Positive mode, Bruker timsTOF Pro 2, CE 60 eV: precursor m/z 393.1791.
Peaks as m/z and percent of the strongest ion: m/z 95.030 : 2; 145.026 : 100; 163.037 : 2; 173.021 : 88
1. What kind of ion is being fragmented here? [M+H]+
2. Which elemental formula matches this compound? C21H23F3N2O2
3. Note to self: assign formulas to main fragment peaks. 173.021 C8H4F3O+; 145.026 C7H4F3+
4. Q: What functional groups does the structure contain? amide; tertiary amine; benzene ring; morpholine; trifluoromethyl
5. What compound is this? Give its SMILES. CC(NC(=O)c1cccc(C(F)(F)F)c1)C(c1ccccc1)N1CCOCC1
